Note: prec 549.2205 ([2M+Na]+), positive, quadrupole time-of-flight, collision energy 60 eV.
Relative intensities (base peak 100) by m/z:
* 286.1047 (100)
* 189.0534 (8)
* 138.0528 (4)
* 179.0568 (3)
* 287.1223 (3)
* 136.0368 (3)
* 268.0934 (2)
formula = C14H17NO4
fragments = 286.1047 C14H17NNaO4+, 138.0528 C5H9NNaO2+
smiles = Cc1ccc(OCC(=O)N2CCCC2C(=O)O)cc1
